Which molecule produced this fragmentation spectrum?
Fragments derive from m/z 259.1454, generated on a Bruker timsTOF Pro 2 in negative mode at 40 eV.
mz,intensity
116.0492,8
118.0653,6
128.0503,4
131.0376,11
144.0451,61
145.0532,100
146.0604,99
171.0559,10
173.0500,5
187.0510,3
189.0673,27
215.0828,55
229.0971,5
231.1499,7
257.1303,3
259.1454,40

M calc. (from [M-H]-): 259.1454 + 1.0073 = 260.1527 Da
Only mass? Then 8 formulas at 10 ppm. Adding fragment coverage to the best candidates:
C15H20N2O2 +0.8 ppm, 99%
C10H21ClN6 +4.1 ppm, 68%
C8H17FN8O +6.7 ppm, 97%
Preferred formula C15H20N2O2 -- +0.8 ppm, RDBE 7, strongest fragment support.
Taking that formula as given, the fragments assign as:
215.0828 C12H11N2O2-, loss of C3H8
189.0673 C10H9N2O2-, loss of C5H10
146.0604 C9H8NO-, loss of C6H11NO
145.0532 C9H7NO-, loss of C6H12NO
144.0451 C9H6NO-, loss of C6H13NO
Portions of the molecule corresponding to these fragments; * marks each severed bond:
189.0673 *NC(=O)c1ccc2c(c1)CCC(=O)N2
146.0604 *c1ccc2c(c1)CCC(=O)N2
145.0532 *c1ccc2c(c1)CCC(=O)N2
144.0451 *c1ccc2c(c1)CCC(=O)N2
Result: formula C15H20N2O2, SMILES N1C(=O)CCc2cc(C(=O)NC(CC)CC)ccc21
